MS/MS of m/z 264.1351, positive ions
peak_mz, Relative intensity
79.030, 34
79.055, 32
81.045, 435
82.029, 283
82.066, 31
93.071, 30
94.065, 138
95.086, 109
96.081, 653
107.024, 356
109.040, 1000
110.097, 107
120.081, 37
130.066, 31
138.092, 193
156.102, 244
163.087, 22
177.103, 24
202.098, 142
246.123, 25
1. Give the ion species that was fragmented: [M+H]+
2. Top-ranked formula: C13H17N3O3
3. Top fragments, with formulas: 202.098 C11H12N3O+; 156.102 C8H14NO2+; 138.092 C8H12NO+; 109.040 C5H5N2O+; 107.024 C5H3N2O+; 96.081 C6H10N+; 82.029 C4H4NO+; 81.045 C4H5N2+
4. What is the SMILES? O=C(O)CCC1CCCN(C(=O)c2ccnnc2)C1
5. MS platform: Bruker timsTOF Pro 2
6. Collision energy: 40 eV
7. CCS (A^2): 159.0
